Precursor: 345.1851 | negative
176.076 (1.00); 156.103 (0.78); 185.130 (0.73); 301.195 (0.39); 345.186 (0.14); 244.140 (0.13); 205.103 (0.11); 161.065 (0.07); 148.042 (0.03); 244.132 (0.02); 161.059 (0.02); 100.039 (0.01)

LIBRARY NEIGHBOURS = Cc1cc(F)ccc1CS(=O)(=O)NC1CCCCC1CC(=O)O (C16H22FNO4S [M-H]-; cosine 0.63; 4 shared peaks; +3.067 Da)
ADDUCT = [M-H]-
NEUTRAL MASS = 346.1926
FORMULA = C16H30N2O4S
FRAGMENTS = 185.130 C9H17N2O2-, 176.076 C7H14NO2S-, 156.103 C8H14NO2-
SMILES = CCN(CC(=O)O)C1CCN(S(=O)(=O)CC2CCCCC2)CC1
INSTRUMENT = Bruker timsTOF Pro 2
COLLISION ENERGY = 40 eV
CCS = 193.1
